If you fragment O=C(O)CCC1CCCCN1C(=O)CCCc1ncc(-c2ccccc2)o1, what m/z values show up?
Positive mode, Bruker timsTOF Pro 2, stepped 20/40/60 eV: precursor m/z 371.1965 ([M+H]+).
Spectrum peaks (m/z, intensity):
77.0394/3 <C6H5+>,
103.0552/2,
105.0344/21 <C7H5O+>,
129.0707/6,
140.1080/5 <C8H14NO+>,
158.0975/4 <C11H12N+>,
158.1187/6 <C8H16NO2+>,
186.0925/23 <C12H12NO+>,
214.0874/100 <C13H12NO2+>,
371.1975/44 <C21H27N2O4+>
Collision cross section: 192.1
